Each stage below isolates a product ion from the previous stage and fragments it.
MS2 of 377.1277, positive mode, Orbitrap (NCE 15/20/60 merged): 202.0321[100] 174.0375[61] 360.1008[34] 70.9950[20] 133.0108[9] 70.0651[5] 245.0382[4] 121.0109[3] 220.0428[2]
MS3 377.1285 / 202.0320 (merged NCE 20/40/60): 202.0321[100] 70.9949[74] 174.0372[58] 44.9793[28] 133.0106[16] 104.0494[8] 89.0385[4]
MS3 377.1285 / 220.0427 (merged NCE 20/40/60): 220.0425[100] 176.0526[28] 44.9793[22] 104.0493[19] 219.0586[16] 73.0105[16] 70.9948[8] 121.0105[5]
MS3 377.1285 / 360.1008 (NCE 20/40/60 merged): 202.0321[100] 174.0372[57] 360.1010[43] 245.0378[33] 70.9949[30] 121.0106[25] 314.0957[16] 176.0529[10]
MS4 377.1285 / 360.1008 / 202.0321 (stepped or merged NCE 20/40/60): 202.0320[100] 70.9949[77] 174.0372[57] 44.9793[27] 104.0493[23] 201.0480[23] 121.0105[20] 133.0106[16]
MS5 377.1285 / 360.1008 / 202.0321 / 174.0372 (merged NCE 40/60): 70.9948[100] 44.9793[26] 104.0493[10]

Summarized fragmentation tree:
C17H21N4O4S+, minus C6H13N3O3 gives C11H8NOS+
C17H21N4O4S+, minus H3N gives C17H18N3O4S+, minus C6H10N2O3 gives C11H8NOS+, minus CO gives C10H8NS+
adduct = [M+H]+
formula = C17H20N4O4S
smiles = Cc1nc(-c2ccccc2)sc1C(=O)NC(CCCNC(N)=O)C(=O)O
name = EiM08-03954
